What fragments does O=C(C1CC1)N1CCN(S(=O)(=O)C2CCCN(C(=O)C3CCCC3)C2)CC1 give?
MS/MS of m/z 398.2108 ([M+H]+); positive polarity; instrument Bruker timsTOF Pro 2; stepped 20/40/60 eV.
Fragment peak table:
398.2103  65 (C19H32N3O4S+)
330.1841  8 (C15H28N3O3S+)
304.1517  6
302.1532  73 (C13H24N3O3S+)
244.1004  16 (C11H18NO3S+)
234.1276  5
180.1388  19 (C11H18NO+)
155.1182  8 (C8H15N2O+)
97.0649  3 (C6H9O+)
87.0918  3 (C4H11N2+)
84.0808  100 (C5H10N+)
69.0699  13 (C5H9+)
CCS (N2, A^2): 188.9
